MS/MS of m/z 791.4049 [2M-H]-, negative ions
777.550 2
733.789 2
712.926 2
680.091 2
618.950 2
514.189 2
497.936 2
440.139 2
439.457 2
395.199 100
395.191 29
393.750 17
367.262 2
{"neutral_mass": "396.2049", "formula": "C23H28N2O4", "instrument": "Bruker timsTOF Pro 2", "collision_energy": "20 eV", "ccs": "268.9"}
